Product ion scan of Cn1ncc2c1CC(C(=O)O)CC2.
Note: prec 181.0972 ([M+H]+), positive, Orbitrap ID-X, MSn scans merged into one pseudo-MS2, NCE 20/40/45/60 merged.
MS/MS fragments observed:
```text
42.0338;6
51.0229;9 [C4H3+]
77.0385;8
93.0572;8 [C6H7N+]
94.0651;34 [C6H8N+]
95.0491;9
95.0602;15 [C5H7N2+]
108.0807;17 [C7H10N+]
119.0603;12 [C7H7N2+]
120.0682;10 [C7H8N2+]
135.0916;100 [C8H11N2+]
181.0972;87 [C9H13N2O2+]
```
